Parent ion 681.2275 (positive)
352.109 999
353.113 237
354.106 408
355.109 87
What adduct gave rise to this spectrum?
[2M+Na]+
Monoisotopic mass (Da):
329.1194
Proposed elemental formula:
C16H21ClFNO3
Degrees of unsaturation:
6
MS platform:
Bruker timsTOF Pro 2
Collision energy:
20/40/60 eV combined
Collision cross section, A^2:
250.3
